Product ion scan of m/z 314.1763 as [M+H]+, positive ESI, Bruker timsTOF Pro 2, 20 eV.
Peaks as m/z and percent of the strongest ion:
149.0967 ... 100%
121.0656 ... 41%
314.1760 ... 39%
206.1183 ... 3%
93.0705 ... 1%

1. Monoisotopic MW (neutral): 313.1678
2. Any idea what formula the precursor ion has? C19H24NO3+
3. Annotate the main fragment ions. 149.0967 C10H13O+; 121.0656 C8H9O+
4. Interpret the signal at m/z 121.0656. C8H9O+
5. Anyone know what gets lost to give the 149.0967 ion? C9H11NO2
6. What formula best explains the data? C19H23NO3
7. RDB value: 9
8. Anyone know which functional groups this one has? amide, methoxy, benzene ring, furan
9. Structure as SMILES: COc1ccc(C(C)(C)C(=O)N2CCCc3occc3C2)cc1
10. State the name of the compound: 1-{4H,5H,6H,7H,8H-furo[3,2-c]azepin-5-yl}-2-(4-methoxyphenyl)-2-methylpropan-1-one
